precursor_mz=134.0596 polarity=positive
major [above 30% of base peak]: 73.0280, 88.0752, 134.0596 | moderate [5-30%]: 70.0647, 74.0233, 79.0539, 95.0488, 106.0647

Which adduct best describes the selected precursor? [M+H-2H2O]+
Neutral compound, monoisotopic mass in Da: 169.0739
Candidate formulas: C6H13F2NS (-1.3 ppm), C8H11NO3 (-2.6 ppm)
Elemental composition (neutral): C8H11NO3
Name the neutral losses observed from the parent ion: CO (carbon monoxide) to 106.0647
What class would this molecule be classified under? Pyridines and derivatives / Pyridoxines
NP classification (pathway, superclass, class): Alkaloids > Nicotinic acid alkaloids
Structure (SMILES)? Cc1ncc(CO)c(CO)c1O
Known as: pyridoxine
Producer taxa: Homo sapiens, Escherichia coli
Instrument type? Orbitrap ID-X
CE: 20% (normalized)
